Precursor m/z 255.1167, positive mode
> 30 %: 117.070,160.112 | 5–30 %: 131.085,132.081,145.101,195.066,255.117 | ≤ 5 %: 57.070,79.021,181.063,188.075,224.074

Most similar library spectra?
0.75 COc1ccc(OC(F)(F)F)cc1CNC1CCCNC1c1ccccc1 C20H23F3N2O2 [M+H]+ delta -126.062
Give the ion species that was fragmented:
[M+H]+
What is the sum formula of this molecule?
C12H18N2O2S
Unsaturation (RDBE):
5
Instrument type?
Orbitrap ID-X
Which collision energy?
NCE 30
